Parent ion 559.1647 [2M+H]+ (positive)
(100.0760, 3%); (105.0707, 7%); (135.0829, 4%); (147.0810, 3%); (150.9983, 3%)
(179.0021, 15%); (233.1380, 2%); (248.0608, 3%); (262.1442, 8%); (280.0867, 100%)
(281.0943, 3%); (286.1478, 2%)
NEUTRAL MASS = 279.0790
FORMULA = C11H13N5O2S
PRECURSOR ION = C22H27N10O4S2+
FRAGMENTS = 179.0021 C6H3N4OS+, 100.0760 C5H10NO+
SMILES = COC1CCN(C(=O)c2csc(-c3nnc[nH]3)n2)C1
NAME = 3-{4-[(3R)-3-methoxypyrrolidine-1-carbonyl]-1,3-thiazol-2-yl}-4H-1,2,4-triazole
INSTRUMENT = Bruker timsTOF Pro 2
COLLISION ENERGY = 20/40/60 eV combined
CCS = 231.7
